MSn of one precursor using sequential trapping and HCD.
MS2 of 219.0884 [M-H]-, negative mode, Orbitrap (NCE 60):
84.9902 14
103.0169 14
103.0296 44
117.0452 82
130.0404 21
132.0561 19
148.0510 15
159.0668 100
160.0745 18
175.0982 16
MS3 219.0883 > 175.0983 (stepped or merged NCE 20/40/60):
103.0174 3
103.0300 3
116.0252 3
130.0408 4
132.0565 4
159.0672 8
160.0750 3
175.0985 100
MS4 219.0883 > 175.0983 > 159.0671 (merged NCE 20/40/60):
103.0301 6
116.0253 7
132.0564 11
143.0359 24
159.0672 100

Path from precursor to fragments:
C10H11N4O2- -(CO2)-> C9H11N4- -(CH4)-> C8H7N4-
{"formula": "C10H12N4O2", "smiles": "c12ncnc(N(C)C)c1cc(C(=O)O)n2C"}
